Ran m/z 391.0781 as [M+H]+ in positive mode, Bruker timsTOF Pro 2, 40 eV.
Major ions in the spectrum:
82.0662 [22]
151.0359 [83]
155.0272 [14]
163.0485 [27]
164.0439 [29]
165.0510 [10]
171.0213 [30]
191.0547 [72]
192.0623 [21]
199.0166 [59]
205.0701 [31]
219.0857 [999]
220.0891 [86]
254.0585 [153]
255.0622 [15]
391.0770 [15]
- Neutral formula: C15H14ClF3N4O3
- Which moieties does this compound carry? carboxylic acid; tertiary amine; benzene ring; trifluoromethyl; aryl chloride
- Putative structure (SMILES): O=C(O)c1ccc(OCCN2CCn3c(nnc3C(F)(F)F)C2)c(Cl)c1
- Proposed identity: 3-chloro-4-{2-[3-(trifluoromethyl)-5H,6H,7H,8H-[1,2,4]triazolo[4,3-a]pyrazin-7-yl]ethoxy}benzoic acid
